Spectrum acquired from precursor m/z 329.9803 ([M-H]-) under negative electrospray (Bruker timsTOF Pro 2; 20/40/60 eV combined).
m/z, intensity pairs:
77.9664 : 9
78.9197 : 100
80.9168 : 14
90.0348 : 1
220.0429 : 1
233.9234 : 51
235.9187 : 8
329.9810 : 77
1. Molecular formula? C12H14BrNO3S
2. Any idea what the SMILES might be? O=S(=O)(NC1C=CC(CO)C1)c1ccccc1Br
